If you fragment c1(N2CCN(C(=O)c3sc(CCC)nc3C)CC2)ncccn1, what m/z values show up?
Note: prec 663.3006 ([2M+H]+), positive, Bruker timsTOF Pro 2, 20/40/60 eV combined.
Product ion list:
332.154 100 C16H22N5OS+
168.048 25 C8H10NOS+
140.054 2 C7H10NS+
Collision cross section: 268.9
